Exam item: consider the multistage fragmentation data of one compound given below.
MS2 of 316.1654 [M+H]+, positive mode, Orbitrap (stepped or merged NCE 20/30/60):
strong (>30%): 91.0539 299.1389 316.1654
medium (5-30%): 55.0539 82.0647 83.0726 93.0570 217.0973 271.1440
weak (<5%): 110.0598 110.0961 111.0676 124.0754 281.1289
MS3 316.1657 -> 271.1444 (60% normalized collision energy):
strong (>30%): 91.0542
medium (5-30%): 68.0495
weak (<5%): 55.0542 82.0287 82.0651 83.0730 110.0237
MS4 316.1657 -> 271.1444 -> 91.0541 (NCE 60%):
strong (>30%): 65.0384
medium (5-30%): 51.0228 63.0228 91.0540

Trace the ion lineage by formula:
C17H22N3O3+ -(CH3NO)-> C16H19N2O2+ -(C9H12N2O2)-> C7H7+
{"formula": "C17H21N3O3", "class": "Amino acids, peptides, and analogues", "smiles": "NC(=O)C1CCN(C2CC(=O)N(Cc3ccccc3)C2=O)CC1"}
